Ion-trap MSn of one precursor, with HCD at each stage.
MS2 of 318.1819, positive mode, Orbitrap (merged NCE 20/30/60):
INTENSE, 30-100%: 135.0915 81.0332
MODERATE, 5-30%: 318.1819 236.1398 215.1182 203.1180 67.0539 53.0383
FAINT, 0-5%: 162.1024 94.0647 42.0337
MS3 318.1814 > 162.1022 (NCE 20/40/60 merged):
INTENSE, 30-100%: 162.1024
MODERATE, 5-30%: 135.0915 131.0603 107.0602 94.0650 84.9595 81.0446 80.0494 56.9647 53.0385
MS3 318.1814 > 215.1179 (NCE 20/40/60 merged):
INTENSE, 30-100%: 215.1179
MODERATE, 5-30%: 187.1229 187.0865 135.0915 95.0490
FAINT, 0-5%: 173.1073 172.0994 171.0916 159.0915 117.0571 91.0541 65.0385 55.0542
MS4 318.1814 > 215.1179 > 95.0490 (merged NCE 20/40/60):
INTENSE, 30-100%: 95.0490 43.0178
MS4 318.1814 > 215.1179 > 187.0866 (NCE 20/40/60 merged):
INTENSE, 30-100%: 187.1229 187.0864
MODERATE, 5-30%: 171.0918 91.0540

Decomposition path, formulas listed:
C17H24N3O3+ -(C8H12O3)-> C9H12N3+
C17H24N3O3+ -(C4H9NO2)-> C13H15N2O+ -(C7H8N2)-> C6H7O+
C17H24N3O3+ -(C4H9NO2)-> C13H15N2O+ -(C2H4)-> C11H11N2O+
1. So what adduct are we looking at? [M+H]+
2. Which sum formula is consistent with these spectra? C17H23N3O3
3. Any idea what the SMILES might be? CCOCC(=O)N(Cc1ccco1)Cc1nn(C)c2c1CCC2
